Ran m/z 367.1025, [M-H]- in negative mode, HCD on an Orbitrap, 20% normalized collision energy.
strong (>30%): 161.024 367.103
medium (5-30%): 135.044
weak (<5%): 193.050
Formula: C17H20O9. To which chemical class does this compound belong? Alcohols and polyols. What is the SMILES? Oc1ccc(C=CC(=O)OC2CC(O)(C(=O)OC)CC(O)C2O)cc1O. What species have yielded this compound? Sinoadina racemosa, Chimarrhis turbinata, Centaurea bracteata and 15 more.
